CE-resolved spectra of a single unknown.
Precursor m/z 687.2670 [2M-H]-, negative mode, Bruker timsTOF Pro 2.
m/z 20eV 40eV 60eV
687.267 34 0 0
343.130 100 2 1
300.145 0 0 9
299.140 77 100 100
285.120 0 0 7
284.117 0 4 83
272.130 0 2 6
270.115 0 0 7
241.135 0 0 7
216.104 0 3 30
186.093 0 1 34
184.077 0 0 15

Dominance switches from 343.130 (C18H19N2O5-) to 299.140 (C17H19N2O3-) across the collision energy range.
So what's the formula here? C18H20N2O5. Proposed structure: Cc1cc(C2(NC(=O)c3cccc(CC(=O)O)c3)CCOCC2)on1.
